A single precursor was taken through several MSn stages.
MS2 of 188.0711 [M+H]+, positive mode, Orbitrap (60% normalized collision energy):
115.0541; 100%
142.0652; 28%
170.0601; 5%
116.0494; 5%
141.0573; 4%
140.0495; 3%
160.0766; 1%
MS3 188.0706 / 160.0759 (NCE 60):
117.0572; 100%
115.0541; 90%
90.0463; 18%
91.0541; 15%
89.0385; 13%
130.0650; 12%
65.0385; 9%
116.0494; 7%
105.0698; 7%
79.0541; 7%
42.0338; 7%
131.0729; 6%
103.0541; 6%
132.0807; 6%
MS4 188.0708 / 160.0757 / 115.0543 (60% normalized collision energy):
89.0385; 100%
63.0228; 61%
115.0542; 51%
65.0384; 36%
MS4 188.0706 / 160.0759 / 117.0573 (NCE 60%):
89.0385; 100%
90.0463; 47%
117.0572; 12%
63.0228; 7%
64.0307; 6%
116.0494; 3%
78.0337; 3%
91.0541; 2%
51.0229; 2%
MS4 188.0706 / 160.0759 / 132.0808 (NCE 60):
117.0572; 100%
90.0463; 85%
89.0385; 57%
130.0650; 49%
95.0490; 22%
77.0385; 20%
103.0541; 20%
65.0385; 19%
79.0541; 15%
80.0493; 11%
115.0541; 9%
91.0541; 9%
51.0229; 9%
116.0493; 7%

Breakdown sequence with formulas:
C11H10NO2+, minus CO gives C10H10NO+, minus CH3NO gives C9H7+
C11H10NO2+, minus CO gives C10H10NO+, minus C2H3O gives C8H7N+
C11H10NO2+, minus CO gives C10H10NO+, minus CO gives C9H10N+
Question: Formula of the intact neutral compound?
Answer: C11H9NO2
Question: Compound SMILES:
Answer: c1cc(C)nc2c(C(=O)O)cccc12
